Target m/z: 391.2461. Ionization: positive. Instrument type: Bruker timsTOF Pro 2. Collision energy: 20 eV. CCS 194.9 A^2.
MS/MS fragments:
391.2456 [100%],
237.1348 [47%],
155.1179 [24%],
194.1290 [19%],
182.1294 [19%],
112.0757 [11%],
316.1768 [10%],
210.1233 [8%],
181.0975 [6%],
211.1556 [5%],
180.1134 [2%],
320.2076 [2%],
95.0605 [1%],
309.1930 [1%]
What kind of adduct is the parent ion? [M+H]+
Identify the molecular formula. C19H30N6O3
Annotation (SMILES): N(CC1OCCN(C)C1c1cnn(C)c1)C(=O)NC1CC2CCCCN2C1=O
